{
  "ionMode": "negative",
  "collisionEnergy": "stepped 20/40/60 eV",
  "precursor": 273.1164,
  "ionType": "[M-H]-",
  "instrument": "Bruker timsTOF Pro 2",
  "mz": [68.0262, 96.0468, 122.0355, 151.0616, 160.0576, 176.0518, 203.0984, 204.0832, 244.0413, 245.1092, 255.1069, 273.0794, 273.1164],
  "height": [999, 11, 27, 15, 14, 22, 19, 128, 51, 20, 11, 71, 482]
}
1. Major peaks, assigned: 204.0832 C12H11FNO-; 68.0262 C2H2N3-
2. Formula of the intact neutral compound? C14H15FN4O
3. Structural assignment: O=C(CCn1ccnn1)NC1CC1c1ccc(F)cc1
